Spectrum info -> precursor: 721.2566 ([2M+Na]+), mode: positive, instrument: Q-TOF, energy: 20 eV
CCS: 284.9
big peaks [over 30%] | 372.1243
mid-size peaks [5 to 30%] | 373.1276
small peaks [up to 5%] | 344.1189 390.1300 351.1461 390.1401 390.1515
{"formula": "C19H16FN5O", "rdbe": "14"}
